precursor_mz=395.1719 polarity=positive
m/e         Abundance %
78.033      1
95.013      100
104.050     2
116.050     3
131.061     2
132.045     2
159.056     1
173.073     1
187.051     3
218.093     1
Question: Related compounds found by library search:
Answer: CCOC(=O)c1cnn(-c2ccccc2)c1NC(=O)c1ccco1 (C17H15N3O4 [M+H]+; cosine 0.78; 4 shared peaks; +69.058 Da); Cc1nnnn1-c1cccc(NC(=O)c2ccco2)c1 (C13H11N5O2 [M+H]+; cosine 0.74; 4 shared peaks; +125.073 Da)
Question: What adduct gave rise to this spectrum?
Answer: [M+H]+
Question: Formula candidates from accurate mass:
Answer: C21H22N4O4 (+1.3 ppm), C23H29Cl2F (+4.0 ppm), C17H28ClFN2O5 (-6.2 ppm), C12H29F2N4O4PS (+7.9 ppm), C11H26N10O2S2 (-9.0 ppm); 118 CHNOPSFCl formulas within 10 ppm
Question: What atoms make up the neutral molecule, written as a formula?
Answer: C21H22N4O4
Question: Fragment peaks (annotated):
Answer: 187.051 C10H7N2O2+, 95.013 C5H3O2+
Question: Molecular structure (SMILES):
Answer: Cc1noc2nc(C3CC3)cc(C(=O)NC3CCN(C(=O)c4ccco4)CC3)c12
Question: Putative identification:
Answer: 6-cyclopropyl-N-[1-(furan-2-carbonyl)piperidin-4-yl]-3-methyl-[1,2]oxazolo[5,4-b]pyridine-4-carboxamide
Question: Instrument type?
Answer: Bruker timsTOF Pro 2
Question: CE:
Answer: 60 eV
Question: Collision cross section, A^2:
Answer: 190.7
